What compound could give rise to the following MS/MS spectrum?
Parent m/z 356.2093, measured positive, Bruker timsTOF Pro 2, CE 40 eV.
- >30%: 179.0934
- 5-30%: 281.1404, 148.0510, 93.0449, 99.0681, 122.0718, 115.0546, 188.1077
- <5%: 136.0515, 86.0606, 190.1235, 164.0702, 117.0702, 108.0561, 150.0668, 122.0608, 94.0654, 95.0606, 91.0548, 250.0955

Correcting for [M+H]+, the parent compound comes out at 356.2093 - 1.0073 = 355.2020 Da.
formula_candidates=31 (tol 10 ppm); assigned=C19H25N5O2; error=+3.4 ppm; rdbe=10
Fragment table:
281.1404 C16H17N4O+, loss of C3H9NO
188.1077 C12H14NO+, loss of C7H12N4O
179.0934 C8H11N4O+, loss of C11H15NO
148.0510 C7H6N3O+, loss of C12H20N2O
122.0718 C6H8N3+, loss of C13H18N2O2
115.0546 C9H7+, loss of C10H19N5O2
93.0449 C5H5N2+, loss of C14H21N3O2
Spectrum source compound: CNC(=O)c1ccc(N(C)CC2OCCN(C)C2c2ccccc2)nn1, C19H25N5O2.
